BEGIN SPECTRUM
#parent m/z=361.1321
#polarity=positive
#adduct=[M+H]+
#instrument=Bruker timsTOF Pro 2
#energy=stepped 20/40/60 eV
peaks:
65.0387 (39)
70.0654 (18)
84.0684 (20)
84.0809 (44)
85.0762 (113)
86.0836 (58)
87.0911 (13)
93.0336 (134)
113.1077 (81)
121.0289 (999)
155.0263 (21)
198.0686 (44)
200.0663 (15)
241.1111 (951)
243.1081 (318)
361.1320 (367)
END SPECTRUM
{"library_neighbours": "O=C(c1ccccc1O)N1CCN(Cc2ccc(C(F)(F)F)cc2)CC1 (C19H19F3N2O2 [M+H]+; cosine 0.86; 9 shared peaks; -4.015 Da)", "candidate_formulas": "C19H21ClN2O3 (+2.1 ppm), C12H18ClFN8O2 (+6.4 ppm), C10H14F2N10O3 (+8.3 ppm), C14H23F3O5S (+8.3 ppm); 100 CHNOPSFCl formulas within 10 ppm", "formula": "C19H21ClN2O3", "smiles": "O=C(c1ccccc1O)N1CCN(CCOc2ccc(Cl)cc2)CC1", "name": "2-{4-[2-(4-chlorophenoxy)ethyl]piperazine-1-carbonyl}phenol"}
